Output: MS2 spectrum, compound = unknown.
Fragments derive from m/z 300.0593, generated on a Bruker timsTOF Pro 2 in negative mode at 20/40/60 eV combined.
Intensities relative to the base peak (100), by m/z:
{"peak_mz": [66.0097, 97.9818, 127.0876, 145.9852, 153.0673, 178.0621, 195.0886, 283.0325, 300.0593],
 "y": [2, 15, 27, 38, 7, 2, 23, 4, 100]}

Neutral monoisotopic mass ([M-H]-): 300.0593 + 1.0073 = 301.0666 Da
Mass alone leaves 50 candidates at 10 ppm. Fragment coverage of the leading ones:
C7H11ClF3N7O 0.0 ppm, 100%
C10H15N5O2S2 -0.5 ppm, 100%
C7H13F2N5O4S +3.1 ppm, 100%
C7H16FN5O3S2 -4.3 ppm, 100%
C11H16N3O3PS +5.2 ppm, 100%
Tie-break: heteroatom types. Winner C10H15N5O2S2 (-0.5 ppm, RDBE 6); runner-up C7H11ClF3N7O needs more element kinds.
Assigned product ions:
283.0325 C10H11N4O2S2-, loss of ammonia (H3N)
153.0673 C7H9N2O2-, loss of C3H5N3S2
145.9852 C3H4N3S2-, loss of C7H10N2O2
127.0876 C6H11N2O-, loss of C4H3N3OS2
97.9818 C2N3S-, loss of C8H14N2O2S
Result: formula C10H15N5O2S2, SMILES c1(SC)nsc(NC(=O)N2CCCC(C(N)=O)C2)n1
